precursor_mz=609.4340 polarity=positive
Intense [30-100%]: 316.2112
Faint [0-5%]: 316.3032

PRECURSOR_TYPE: [2M+Na]+
Which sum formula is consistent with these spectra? C15H27N5O
State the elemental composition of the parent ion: C30H54N10NaO2+
Formula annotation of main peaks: 316.2112 C15H27N5NaO+
Instrument: Bruker timsTOF Pro 2
Energy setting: 20/40/60 eV combined
Collision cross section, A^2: 254.7
